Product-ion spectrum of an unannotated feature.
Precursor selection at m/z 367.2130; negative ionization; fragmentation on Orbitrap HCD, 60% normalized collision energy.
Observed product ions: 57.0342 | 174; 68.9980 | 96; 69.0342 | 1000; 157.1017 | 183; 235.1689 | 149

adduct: [M-H]-
formula: C20H32O6
smiles: C=C1CCC2C(C)(CO)C(O)CCC2(C)C1CC=C(C(=O)O)C(O)CO
